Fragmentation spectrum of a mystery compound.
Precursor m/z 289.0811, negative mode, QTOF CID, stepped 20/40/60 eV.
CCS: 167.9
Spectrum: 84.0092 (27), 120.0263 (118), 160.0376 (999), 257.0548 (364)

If [M-H]- is correct, the neutral compound is 289.0811 + 1.0073 = 290.0884 Da.
Accurate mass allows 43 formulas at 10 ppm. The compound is C12H13F3N2O3 (+1.9 ppm, 6 rings plus double bonds).
Product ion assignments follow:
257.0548 C11H8F3N2O2-, loss of methanol (CH4O)
160.0376 C7H5F3N-, loss of C5H7NO3
Substructures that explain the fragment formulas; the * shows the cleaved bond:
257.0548 *C(=O)CNC(=O)CNc1cccc(C(F)(F)F)c1
160.0376 *Nc1cccc(C(F)(F)F)c1
Match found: C12H13F3N2O3 / COC(=O)CNC(=O)CNc1cccc(C(F)(F)F)c1
